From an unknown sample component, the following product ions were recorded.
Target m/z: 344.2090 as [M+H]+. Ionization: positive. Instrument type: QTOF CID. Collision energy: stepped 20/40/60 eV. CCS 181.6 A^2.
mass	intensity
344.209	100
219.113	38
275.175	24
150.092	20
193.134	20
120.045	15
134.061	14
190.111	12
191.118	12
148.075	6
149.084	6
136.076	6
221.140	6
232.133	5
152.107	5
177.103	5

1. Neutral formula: C18H25N5O2
2. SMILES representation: COc1ccccc1N1CCN(C(=O)C(C(C)C)n2cncn2)CC1
